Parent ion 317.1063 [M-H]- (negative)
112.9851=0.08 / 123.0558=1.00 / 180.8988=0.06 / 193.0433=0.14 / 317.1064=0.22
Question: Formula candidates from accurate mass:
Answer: C13H20FN2O4P (-2.8 ppm), C11H23FO7S (-4.0 ppm), C15H18N4O2S (-4.6 ppm); 28 CHNOPSFCl formulas within 5 ppm
Question: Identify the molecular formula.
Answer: C15H18N4O2S
Question: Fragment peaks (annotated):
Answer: 193.0433 C9H9N2OS-, 123.0558 C6H7N2O-
Question: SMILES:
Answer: Cc1cc(OC2CCN(C(=O)Nc3cccs3)C2)nc(C)n1
Question: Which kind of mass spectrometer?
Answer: Orbitrap ID-X
Question: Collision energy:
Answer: NCE 15%
